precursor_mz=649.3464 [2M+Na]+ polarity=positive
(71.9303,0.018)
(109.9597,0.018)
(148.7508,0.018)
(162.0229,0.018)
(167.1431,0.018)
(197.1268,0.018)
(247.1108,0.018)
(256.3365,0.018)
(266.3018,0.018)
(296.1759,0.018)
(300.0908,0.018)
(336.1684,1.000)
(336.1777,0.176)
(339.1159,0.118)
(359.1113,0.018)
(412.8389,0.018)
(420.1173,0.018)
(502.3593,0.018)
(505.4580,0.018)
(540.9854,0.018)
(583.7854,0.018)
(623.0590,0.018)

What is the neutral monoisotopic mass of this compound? 313.1790. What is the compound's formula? C18H23N3O2. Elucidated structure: CC(C)Cn1cc(C(=O)N2CCc3ccccc3C2CO)cn1. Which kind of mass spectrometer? Bruker timsTOF Pro 2. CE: 60 eV. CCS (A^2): 262.0.
